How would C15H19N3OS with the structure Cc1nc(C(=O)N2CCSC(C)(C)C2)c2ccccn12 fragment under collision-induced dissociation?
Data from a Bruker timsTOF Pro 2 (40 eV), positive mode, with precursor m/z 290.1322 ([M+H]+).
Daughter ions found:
(90.034 2),
(105.045 6),
(119.037 4),
(131.061 29) <C8H7N2+>,
(159.056 100) <C9H7N2O+>
